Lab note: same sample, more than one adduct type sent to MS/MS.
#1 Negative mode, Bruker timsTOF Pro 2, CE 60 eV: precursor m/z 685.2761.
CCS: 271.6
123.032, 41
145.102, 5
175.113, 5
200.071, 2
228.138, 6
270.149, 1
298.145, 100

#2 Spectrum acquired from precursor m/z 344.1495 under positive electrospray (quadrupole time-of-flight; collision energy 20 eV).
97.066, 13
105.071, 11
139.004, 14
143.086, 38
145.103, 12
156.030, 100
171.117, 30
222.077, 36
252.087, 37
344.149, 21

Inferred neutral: 343.1417 from 685.2761 as [2M-H]-; 343.1422 from 344.1495 as [M+H]+
Q: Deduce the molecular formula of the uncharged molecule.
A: C19H21NO5
Q: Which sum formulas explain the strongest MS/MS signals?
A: from the [2M-H]- precursor, 298.145 C18H20NO3-, 228.138 C15H18NO-, 175.113 C12H15O-, 145.102 C11H13-, 123.032 C6H5NO2-
Q: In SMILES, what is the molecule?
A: Cc1ccccc1C1(CNC(=O)c2ccc(C(=O)O)o2)CCOCC1
